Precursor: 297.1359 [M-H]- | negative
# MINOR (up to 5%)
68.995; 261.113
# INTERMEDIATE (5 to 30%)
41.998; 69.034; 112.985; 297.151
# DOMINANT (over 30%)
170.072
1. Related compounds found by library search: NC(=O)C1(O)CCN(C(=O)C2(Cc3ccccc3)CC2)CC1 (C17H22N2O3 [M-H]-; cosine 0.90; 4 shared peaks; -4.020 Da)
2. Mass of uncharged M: 298.1430
3. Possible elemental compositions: C16H18N4O2 (+0.7 ppm), C9H18N10S (-1.6 ppm), C16H26OS2 (+2.2 ppm); 13 CHNOPSFCl formulas within 5 ppm
4. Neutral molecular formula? C16H18N4O2
5. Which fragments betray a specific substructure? 41.998 = cyanate
6. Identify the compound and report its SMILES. NC(=O)C1(O)CCN(c2ccnc(-c3ccccc3)n2)CC1
7. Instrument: Orbitrap ID-X
8. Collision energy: 30% (normalized)
